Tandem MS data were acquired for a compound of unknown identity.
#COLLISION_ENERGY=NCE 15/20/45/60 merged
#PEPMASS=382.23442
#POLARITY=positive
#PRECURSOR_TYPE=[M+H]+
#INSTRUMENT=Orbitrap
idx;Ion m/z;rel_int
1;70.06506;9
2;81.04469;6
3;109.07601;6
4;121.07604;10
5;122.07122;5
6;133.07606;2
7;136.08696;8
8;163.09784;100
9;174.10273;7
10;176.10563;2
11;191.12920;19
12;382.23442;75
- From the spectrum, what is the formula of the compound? C20H27N7O
- Elucidated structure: Cc1nc(C(=O)N2CCn3nc(C4CC4)cc3C2)nc(N2CCC(N)C2)c1C
